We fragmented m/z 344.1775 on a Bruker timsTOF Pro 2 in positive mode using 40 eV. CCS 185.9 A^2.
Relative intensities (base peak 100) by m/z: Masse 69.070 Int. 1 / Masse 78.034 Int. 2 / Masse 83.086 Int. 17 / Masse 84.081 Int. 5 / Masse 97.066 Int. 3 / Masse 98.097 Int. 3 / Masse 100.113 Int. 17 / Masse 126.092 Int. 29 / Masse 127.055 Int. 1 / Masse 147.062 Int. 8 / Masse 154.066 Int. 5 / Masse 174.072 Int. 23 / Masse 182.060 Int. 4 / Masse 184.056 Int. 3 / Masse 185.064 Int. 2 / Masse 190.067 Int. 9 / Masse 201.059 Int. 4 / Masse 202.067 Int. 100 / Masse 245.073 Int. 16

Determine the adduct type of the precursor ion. [M+H]+
What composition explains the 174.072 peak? C11H9FN+
Assign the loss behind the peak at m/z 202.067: C7H14N2O
Give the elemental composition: C19H22FN3O2
Write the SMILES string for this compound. c1ccnc(Oc2cccc(F)c2)c1CNC(=O)N1CCC(C)CC1
Compound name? N-{[2-(3-fluorophenoxy)pyridin-3-yl]methyl}-4-methylpiperidine-1-carboxamide
